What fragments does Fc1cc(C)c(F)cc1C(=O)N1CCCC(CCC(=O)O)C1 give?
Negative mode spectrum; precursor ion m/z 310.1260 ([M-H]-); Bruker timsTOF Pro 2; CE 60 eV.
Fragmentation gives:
107.030(100)
127.036(11)
87.022(10)
162.037(4)
CCS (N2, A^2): 177.8
